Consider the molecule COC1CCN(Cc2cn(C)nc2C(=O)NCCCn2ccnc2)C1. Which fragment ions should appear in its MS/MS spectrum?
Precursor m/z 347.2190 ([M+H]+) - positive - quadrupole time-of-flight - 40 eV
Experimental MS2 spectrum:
LOW (≤ 5 %):
109.0403 [C5H5N2O+]; 162.0670 [C8H8N3O+]; 166.0981 [C8H12N3O+]; 201.0771 [C10H9N4O+]; 203.0936 [C10H11N4O+]
MID (5–30 %):
123.0558 [C6H7N2O+]; 178.0984 [C9H12N3O+]; 228.1252 [C12H14N5+]; 229.1094 [C12H13N4O+]
HIGH (> 30 %):
150.0669 [C7H8N3O+]; 189.0779 [C9H9N4O+]; 246.1358 [C12H16N5O+]
